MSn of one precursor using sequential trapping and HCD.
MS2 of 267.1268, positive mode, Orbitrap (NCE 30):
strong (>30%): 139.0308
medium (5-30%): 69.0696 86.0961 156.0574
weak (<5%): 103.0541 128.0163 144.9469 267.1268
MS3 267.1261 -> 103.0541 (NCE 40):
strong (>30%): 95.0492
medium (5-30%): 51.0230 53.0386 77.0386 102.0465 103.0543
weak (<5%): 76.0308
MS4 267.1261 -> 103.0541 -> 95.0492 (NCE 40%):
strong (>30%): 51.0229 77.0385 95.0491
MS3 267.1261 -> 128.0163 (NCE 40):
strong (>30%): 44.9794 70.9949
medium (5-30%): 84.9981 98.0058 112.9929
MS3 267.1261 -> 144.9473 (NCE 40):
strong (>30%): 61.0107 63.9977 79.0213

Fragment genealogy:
C14H20ClN2O+ -(C6H13ClN2O)-> C8H7+
- What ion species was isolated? [M+H]+
- Give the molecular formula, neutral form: C14H19ClN2O
- SMILES: O=C(NCCc1cccc(Cl)c1)NCC1CCC1
